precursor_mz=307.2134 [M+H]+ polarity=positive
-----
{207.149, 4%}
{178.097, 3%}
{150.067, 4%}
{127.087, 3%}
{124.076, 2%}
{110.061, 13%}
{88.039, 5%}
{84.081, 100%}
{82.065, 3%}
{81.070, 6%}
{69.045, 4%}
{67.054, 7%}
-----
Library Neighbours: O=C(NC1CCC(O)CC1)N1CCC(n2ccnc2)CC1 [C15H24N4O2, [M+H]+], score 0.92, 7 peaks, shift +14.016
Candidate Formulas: C16H26N4O2 (+1.8 ppm), C13H27FN4O3 (-1.9 ppm), C16H34OS2 (+3.3 ppm), C15H30O6 (+6.2 ppm), C14H25F3N4 (+9.8 ppm); 11 CHNOPSFCl formulas within 10 ppm
Formula: C16H26N4O2
Fragments: 207.149 C12H19N2O+; 150.067 C7H8N3O+; 110.061 C6H8NO+; 84.081 C5H10N+; 82.065 C5H8N+; 81.070 C6H9+; 69.045 C3H5N2+; 67.054 C5H7+
Smiles: COC1CCCCC1NC(=O)N1CCC(n2ccnc2)CC1
Instrument: Bruker timsTOF Pro 2
Collision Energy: 40 eV
Ccs: 169.3
